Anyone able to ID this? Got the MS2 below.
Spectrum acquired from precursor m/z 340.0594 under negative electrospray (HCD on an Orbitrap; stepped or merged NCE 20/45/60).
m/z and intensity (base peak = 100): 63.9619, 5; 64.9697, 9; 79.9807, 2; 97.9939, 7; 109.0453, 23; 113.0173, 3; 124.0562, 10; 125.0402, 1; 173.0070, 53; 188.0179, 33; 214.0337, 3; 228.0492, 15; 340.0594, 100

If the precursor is [M-H]-, then M = 340.0594 + 1.0073 = 341.0667 Da.
Mass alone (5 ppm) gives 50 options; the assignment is C14H16FN3O2S2, error -0.4 ppm, RDBE 8.
Fragments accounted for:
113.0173 C4H5N2S-, loss of C10H10FNO2S
109.0453 C7H6F-, loss of C7H9N3O2S2
97.9939 C3H2N2S-, loss of C11H13FNO2S
64.9697 HO2S-, loss of C14H14FN3S
63.9619 O2S-, loss of C14H15FN3S
Fragment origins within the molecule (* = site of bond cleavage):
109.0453 *c1ccc(F)c(C)c1
97.9939 *N(*)c1nccs1
This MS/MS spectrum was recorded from Cc1cc(S(=O)(=O)NC2CCN(c3nccs3)C2)ccc1F, which has the formula C14H16FN3O2S2.
